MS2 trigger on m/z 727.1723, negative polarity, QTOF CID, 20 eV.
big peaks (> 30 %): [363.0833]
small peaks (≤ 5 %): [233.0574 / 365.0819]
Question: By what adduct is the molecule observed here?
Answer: [2M-H]-
Question: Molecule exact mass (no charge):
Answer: 364.0904
Question: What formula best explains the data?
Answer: C14H18F2N2O5S
